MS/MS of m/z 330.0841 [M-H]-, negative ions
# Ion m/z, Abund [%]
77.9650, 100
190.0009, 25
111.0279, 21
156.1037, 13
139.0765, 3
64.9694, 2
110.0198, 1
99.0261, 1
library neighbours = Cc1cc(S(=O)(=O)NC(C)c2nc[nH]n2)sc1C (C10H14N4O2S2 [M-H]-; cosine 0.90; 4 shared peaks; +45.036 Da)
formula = C14H21NO4S2
fragments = 190.0009 C6H8NO2S2-; 111.0279 C6H7S-; 77.9650 NO2S-
smiles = Cc1cc(S(=O)(=O)NCC2CCC(C(=O)O)CC2)sc1C
instrument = Bruker timsTOF Pro 2
collision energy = 60 eV
ccs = 180.8
